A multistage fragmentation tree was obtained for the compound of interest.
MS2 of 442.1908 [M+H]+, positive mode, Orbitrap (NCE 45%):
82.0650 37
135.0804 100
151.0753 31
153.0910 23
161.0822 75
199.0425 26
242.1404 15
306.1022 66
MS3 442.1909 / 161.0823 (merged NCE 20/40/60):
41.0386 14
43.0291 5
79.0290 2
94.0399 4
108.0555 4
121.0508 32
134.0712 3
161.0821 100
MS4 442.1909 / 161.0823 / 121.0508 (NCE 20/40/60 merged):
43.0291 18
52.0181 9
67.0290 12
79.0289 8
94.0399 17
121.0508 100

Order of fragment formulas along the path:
C22H28N5O3S+, minus C14H19NO3S gives C8H9N4+, minus C3H4 gives C5H5N4+
- What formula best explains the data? C22H27N5O3S
- Structure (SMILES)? Cc1cc(OC)c(C)cc1S(=O)(=O)N1CCC(c2nnc3ccc(C4CC4)nn23)CC1
